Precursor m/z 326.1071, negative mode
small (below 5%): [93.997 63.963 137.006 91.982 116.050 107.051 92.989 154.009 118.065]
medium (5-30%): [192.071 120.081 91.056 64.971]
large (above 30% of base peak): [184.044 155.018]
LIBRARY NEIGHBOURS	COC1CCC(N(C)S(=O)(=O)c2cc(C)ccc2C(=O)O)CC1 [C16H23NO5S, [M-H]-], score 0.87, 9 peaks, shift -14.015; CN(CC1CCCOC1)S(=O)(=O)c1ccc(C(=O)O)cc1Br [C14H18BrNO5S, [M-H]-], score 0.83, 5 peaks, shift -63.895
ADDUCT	[M-H]-
FORMULA	C15H21NO5S
PRECURSOR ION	C15H20NO5S-
NAME	2-methyl-3-{methyl[(1r,4r)-4-hydroxycyclohexyl]sulfamoyl}benzoic acid
SMILES	Cc1c(C(=O)O)cccc1S(=O)(=O)N(C)C1CCC(O)CC1
INSTRUMENT	Bruker timsTOF Pro 2
COLLISION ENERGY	40 eV
CCS	176.9
